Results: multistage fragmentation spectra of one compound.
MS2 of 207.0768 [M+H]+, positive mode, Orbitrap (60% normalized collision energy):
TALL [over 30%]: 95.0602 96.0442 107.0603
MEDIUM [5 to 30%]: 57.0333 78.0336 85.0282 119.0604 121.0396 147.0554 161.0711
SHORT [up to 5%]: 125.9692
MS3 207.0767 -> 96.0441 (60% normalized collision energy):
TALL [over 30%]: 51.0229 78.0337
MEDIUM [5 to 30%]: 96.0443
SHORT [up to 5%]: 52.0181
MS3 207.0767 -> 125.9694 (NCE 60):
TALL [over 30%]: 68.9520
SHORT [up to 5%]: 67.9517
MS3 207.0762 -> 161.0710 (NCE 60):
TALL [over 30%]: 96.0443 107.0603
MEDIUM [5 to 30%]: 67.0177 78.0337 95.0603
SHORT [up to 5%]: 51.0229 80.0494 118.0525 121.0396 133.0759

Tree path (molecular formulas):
C10H11N2O3+ -(C5H5NO2)-> C5H6NO+
C10H11N2O3+ -(CH2O2)-> C9H9N2O+
{"formula": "C10H10N2O3", "smiles": "C1(=O)CC(C)(C(=O)O)N2C=CC=CC2=N1"}
